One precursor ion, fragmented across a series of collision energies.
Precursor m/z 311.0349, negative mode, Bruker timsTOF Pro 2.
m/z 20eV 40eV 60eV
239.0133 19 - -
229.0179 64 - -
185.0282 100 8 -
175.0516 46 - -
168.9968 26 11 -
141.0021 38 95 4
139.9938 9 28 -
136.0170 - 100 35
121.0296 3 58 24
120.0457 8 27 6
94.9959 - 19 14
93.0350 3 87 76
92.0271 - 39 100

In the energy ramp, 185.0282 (C8H9O3S-) starts as the base peak and 92.0271 (C6H4O-) ends as it.
Question: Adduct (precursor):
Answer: [M-H]-
Question: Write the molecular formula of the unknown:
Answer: C12H12N2O6S
Question: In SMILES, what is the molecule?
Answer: CCOc1ccc(S(=O)(=O)Nc2cnoc2)cc1C(=O)O
Question: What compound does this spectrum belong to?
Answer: 2-ethoxy-5-[(1,2-oxazol-4-yl)sulfamoyl]benzoic acid
